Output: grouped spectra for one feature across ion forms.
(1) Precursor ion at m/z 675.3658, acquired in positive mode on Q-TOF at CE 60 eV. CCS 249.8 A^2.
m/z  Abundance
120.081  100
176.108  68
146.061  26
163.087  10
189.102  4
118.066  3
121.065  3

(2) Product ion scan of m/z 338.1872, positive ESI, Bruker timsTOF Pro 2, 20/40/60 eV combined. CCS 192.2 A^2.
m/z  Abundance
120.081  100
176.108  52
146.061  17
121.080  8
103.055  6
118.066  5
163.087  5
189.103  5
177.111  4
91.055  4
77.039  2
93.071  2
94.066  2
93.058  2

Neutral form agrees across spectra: 337.1793 from 675.3658 as [2M+H]+; 337.1799 from 338.1872 as [M+H]+.
- Which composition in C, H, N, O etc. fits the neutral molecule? C20H23N3O2
- Can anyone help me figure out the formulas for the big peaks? from the [2M+H]+ precursor, 189.102 C11H13N2O+, 176.108 C11H14NO+, 163.087 C9H11N2O+, 146.061 C9H8NO+, 120.081 C8H10N+
- Compound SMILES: C1c2ccccc2CN1C(=O)NC(C)c1ccc(NC(=O)CC)cc1
